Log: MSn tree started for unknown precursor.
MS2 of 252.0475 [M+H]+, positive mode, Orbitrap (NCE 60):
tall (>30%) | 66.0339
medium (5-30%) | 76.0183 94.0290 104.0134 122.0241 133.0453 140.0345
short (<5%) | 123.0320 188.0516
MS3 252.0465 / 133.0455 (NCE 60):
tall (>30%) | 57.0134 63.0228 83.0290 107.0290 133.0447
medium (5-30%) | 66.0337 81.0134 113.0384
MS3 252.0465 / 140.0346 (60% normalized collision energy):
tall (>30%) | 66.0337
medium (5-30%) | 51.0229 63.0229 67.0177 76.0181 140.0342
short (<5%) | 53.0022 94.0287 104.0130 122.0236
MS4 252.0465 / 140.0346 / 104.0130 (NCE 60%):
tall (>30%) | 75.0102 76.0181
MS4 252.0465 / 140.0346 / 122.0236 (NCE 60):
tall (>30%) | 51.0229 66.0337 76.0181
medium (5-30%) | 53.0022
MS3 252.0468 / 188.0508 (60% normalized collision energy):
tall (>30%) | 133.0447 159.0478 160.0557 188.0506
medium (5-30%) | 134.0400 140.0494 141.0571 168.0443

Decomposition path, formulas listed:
C12H8F2NO3+, minus C6H2F2 gives C6H6NO3+, minus H4O2 gives C6H2NO+
C12H8F2NO3+, minus C6H2F2 gives C6H6NO3+, minus H2O gives C6H4NO2+
C12H8F2NO3+, minus CHFO2 gives C11H7FNO+
formula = C12H7F2NO3
smiles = O=C(O)c1ccnc(Oc2ccc(F)cc2F)c1
name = 2-(2,4-difluorophenoxy)pyridine-4-carboxylic acid
